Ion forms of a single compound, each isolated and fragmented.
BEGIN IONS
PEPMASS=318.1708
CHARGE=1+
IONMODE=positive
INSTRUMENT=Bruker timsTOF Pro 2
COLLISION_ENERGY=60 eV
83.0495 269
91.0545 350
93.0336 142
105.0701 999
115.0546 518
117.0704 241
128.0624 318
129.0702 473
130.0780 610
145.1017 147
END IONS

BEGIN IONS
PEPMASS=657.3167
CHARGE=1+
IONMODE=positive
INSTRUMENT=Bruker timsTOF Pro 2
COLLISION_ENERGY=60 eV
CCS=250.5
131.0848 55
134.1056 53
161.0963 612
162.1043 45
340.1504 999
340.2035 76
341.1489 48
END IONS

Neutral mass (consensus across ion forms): 317.1635 from 318.1708 as [M+H]+, 317.1637 from 657.3167 as [2M+Na]+
{"formula": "C18H23NO4", "fragments": "from the [M+H]+ precursor, 130.0780 C10H10+; 129.0702 C10H9+; 115.0546 C9H7+; 105.0701 C8H9+; 91.0545 C7H7+", "name": "(1R,2S,3R)-5-[2-(2-methylphenyl)pyrrolidine-1-carbonyl]cyclohex-4-ene-1,2,3-triol", "smiles": "C(=O)(C1=CC(O)C(O)C(O)C1)N1CCCC1c1ccccc1C"}
